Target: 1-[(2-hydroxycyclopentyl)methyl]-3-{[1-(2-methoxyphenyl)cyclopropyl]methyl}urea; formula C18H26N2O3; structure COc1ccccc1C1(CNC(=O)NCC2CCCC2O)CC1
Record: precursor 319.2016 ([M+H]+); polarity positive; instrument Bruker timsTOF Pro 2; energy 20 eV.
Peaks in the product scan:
| m/z | rel. int. |
|---|---|
| 178.1233 | 100 |
| 116.1075 | 58 |
| 161.0966 | 47 |
| 319.2023 | 25 |
| 98.0967 | 14 |
| 301.1919 | 11 |
| 141.1030 | 5 |
| 81.0697 | 4 |
| 133.0653 | 3 |
| 159.1135 | 3 |
